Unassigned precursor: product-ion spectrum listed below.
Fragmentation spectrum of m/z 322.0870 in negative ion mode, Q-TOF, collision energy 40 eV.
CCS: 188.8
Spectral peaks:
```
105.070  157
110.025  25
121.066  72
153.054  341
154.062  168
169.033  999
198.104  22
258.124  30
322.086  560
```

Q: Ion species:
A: [M-H]-
Q: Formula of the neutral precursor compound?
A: C14H17N3O4S
Q: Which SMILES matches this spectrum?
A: c1(C)cc(S(=O)(=O)Nc2cc(C(=O)OC)nn2C)ccc1C
